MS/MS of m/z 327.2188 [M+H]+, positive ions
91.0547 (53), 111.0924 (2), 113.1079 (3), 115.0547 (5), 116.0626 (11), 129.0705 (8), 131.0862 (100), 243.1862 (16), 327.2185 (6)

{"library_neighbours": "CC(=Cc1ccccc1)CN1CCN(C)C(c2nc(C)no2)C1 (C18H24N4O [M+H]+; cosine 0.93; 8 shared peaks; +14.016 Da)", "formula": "C19H26N4O", "smiles": "c1cccc(C=C(C)CN2CCN(C(C)c3nc(C)no3)CC2)c1", "instrument": "Bruker timsTOF Pro 2", "collision_energy": "stepped 20/40/60 eV", "ccs": "187.6"}
